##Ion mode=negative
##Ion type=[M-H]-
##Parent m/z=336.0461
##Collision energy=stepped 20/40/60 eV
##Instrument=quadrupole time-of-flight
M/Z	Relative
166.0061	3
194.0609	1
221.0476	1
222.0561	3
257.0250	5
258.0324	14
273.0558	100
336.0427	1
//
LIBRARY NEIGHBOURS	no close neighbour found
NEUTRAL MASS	337.0539
CANDIDATE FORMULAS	C16H16ClNO3S (-1.7 ppm), C14H10ClF2N5O (-2.4 ppm), C10H16F4NO3PS (+2.7 ppm), C13H11N3O8 (-3.7 ppm), C11H12N7O2PS (+6.8 ppm); 96 CHNOPSFCl formulas within 10 ppm
FORMULA	C16H16ClNO3S
GROUPS	amide; methoxy; benzene ring; aryl chloride
SMILES	COc1ccc(C(=O)Nc2ccc(Cl)c(CS(C)=O)c2)cc1
NAME	N-[4-chloro-3-(methanesulfinylmethyl)phenyl]-4-methoxybenzamide
